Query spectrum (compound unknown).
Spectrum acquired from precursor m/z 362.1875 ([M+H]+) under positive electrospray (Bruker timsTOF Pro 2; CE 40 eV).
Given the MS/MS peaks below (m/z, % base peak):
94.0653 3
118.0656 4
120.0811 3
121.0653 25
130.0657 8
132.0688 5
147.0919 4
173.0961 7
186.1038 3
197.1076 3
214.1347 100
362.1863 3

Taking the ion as [M+H]+, the neutral mass is 362.1875 - 1.0073 = 361.1802 Da.
Mass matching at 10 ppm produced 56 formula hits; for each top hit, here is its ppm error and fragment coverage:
C19H24FN3O3 +0.1 ppm, 100%
C22H23N3O2 +3.3 ppm, 100%
C17H24ClN7 +5.7 ppm, 100%
C19H27N3O2S -6.0 ppm, 100%
Coverage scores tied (C22H23N3O2, C17H24ClN7); formula set to C22H23N3O2 (+3.3 ppm, RDBE 13).
Fragments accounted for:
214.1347 C13H16N3+, loss of C9H8O2
197.1076 C13H13N2+, loss of C9H11NO2
186.1038 C11H12N3+, loss of C11H12O2
121.0653 C8H9O+, loss of C14H15N3O; methoxybenzyl
120.0811 C8H10N+, loss of C14H14N2O2
118.0656 C8H8N+, loss of C14H16N2O2
Answer: C22H23N3O2, COc1ccc(CC(=O)Nc2c(C)c(C3CC3)nn2-c2ccccc2)cc1
